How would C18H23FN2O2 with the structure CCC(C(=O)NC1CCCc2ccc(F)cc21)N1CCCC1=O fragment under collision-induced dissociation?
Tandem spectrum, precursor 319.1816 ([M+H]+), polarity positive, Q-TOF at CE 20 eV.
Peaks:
high [30-100%] | 126.0920 [C7H12NO+] 149.0768 [C10H10F+] 154.0871 [C8H12NO2+]
mid [5-30%] | 171.1136 [C8H15N2O2+]
low [0-5%] | 319.1819 [C18H24FN2O2+]
